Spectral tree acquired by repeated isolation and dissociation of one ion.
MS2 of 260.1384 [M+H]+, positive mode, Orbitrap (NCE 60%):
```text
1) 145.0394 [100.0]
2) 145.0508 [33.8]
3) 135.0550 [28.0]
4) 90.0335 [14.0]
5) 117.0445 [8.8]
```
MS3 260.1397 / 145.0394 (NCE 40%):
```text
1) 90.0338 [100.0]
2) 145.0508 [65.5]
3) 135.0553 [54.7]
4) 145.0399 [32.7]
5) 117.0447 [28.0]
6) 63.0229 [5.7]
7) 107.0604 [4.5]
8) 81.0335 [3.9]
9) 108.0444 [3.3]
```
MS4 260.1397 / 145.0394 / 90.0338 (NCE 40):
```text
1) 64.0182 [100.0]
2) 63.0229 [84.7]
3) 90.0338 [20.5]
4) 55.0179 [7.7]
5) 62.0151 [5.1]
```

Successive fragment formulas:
C14H18N3O2+, minus C6H13NO gives C8H5N2O+, minus C2HNO gives C6H4N+
{"formula": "C14H17N3O2", "smiles": "O=C(c1ccc2[nH]ncc2c1)N1CCC(CO)CC1"}
